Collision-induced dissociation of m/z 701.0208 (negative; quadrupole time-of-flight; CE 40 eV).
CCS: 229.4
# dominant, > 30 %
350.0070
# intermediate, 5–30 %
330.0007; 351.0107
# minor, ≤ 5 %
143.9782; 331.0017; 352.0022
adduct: [2M-H]-
neutral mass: 351.0144
formula: C13H12ClF2NO4S
